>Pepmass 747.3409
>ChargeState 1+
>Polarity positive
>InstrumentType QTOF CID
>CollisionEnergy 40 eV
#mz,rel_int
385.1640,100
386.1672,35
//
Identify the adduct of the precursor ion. [2M+Na]+
Neutral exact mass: 362.1743
Determine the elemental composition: C21H22N4O2
Identify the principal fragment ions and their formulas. 385.1640 C21H22N4NaO2+
